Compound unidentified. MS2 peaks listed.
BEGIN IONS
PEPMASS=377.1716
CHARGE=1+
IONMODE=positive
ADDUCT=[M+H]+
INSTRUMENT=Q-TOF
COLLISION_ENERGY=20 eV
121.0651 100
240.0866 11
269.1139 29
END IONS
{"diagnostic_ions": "121.0651 = methoxybenzyl", "formula": "C19H24N2O6", "groups": "carboxylic acid; amide; lactam; methoxy; benzene ring; morpholine", "smiles": "COc1ccc(CN2CC(C(=O)N3CCOC(CC(=O)O)C3)CC2=O)cc1"}
